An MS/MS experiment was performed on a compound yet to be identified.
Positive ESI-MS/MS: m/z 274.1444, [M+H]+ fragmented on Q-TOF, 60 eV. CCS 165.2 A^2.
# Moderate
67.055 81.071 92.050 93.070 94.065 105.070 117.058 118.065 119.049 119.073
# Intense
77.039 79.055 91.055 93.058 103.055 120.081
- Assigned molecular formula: C16H19NO3
- What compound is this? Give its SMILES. CC(C(=O)O)c1cccc(NC(=O)CC2C=CCC2)c1
